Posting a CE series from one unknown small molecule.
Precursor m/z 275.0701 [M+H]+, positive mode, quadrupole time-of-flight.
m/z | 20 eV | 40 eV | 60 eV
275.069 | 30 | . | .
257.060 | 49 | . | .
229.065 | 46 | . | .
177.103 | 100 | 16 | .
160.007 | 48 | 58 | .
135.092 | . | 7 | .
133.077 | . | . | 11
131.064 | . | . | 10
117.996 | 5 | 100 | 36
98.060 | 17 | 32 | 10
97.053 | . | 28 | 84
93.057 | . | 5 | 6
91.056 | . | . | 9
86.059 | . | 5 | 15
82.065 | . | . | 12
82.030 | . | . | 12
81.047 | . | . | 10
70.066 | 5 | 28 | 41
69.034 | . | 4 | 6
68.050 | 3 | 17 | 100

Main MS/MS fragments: 257.060 C10H13N2O4S+, 229.065 C9H13N2O3S+, 160.007 C5H6NO3S+, 117.996 C3H4NO2S+, 98.060 C5H8NO+, 97.053 C5H7NO+, 86.059 C4H8NO+, 82.065 C5H8N+
Formula: C10H14N2O5S
Proposed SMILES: Cc1noc(C)c1S(=O)(=O)N1CCC(C(=O)O)C1
